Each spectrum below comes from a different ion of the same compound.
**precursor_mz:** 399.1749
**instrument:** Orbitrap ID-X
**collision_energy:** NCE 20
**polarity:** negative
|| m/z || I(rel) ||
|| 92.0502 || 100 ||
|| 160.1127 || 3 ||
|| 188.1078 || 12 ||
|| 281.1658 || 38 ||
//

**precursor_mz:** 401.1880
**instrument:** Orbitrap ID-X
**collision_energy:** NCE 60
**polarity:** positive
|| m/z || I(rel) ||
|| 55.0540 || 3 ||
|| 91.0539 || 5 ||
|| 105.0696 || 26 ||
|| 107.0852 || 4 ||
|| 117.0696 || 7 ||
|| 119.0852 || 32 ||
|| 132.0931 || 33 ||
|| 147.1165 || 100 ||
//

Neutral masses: 400.1822 from 399.1749 as [M-H]-, 400.1807 from 401.1880 as [M+H]+.
Question: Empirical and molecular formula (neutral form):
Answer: C22H28N2O3S
Question: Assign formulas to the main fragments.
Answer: from the [M-H]- precursor, 281.1658 C18H21N2O-, 188.1078 C12H14NO-, 160.1127 C11H14N-, 92.0502 C6H6N-
Question: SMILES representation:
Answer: CC(C)(C)c1ccc(CN(C(=O)Nc2ccccc2)C2CCS(=O)(=O)C2)cc1
Question: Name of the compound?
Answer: 1-(4-tert-butylbenzyl)-1-(1,1-dioxidotetrahydrothiophen-3-yl)-3-phenylurea
